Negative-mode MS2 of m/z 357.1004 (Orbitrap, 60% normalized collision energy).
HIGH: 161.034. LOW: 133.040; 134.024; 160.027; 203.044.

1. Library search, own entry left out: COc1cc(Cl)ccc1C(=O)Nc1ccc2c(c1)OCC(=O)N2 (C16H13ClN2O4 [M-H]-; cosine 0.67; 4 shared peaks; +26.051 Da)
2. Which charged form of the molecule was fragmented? [M-H]-
3. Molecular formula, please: C19H19ClN2O3
4. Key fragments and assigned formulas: 203.044 C10H7N2O3-
5. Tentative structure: CCOc1ccc2c(c1)C(NC(C)=O)C(=O)N2Cc1cccc(Cl)c1
